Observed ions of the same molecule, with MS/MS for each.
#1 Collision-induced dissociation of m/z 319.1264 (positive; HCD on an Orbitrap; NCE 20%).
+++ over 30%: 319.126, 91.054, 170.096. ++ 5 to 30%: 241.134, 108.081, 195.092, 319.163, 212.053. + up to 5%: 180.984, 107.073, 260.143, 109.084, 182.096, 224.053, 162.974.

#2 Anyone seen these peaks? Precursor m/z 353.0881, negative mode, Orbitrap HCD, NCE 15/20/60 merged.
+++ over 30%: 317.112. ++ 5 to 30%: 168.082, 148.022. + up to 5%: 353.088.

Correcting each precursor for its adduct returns 318.1191 from 319.1264 as [M+H]+; 318.1187 from 353.0881 as [M+Cl]-.
1. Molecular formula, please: C20H18N2S
2. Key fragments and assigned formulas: from the [M+Cl]- precursor, 317.112 C20H17N2S-; 168.082 C12H10N-; 148.022 C8H6NS-
3. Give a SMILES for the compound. S=C(NCc1ccccc1)Nc1ccc(-c2ccccc2)cc1
